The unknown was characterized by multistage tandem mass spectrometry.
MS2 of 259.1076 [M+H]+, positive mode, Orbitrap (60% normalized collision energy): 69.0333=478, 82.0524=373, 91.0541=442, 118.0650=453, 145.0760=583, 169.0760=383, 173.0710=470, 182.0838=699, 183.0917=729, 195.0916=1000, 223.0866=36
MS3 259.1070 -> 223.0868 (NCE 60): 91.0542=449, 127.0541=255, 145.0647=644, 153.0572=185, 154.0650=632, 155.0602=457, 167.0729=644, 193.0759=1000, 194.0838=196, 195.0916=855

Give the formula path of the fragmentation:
C14H15N2O3+ -(H4O2)-> C14H11N2O+
- Determine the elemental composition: C14H14N2O3
- Structure, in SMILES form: O=C(O)C1CCOC1c1nccn1-c1ccccc1
